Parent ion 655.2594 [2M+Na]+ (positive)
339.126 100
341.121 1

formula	C16H20N4OS
fragments	339.126 C16H20N4NaOS+
instrument	Bruker timsTOF Pro 2
collision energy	20 eV
ccs	273.2
